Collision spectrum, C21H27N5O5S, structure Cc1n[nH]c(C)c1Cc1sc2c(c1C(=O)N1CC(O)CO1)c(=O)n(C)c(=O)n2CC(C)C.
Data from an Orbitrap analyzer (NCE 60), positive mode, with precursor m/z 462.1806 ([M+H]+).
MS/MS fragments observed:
large:
109.0759 [C6H9N2+] 232.0543 [C11H10N3OS+] 250.0651 260.0494 289.0756 [C13H13N4O2S+] 302.0478 317.0713 [C14H13N4O3S+]
medium:
204.0484
